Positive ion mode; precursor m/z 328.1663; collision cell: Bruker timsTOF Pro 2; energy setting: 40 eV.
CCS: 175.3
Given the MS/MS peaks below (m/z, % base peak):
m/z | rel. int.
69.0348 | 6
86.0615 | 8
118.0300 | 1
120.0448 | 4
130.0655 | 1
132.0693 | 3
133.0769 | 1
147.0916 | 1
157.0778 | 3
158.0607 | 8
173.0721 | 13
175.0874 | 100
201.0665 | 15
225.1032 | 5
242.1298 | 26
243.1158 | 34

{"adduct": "[M+H]+", "candidate_formulas": "C13H24F3N3OS (-0.6 ppm), C18H21N3O3 (+2.2 ppm), C13H30ClN3S2 (+6.3 ppm), C11H18FN9O2 (+7.0 ppm); 36 CHNOPSFCl formulas within 10 ppm", "formula": "C18H21N3O3", "smiles": "Cc1cnc(-c2cccc(NC(=O)CCCNC(=O)C3CC3)c2)o1"}
